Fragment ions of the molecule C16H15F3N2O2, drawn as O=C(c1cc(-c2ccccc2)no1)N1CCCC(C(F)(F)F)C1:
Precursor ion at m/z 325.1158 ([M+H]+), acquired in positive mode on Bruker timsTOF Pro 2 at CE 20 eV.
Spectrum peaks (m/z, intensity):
m/e	144.045	325.116	154.084	180.063
int	100	95	14	8
ann	C9H6NO+	C16H16F3N2O2+	C6H11F3N+	C7H9F3NO+
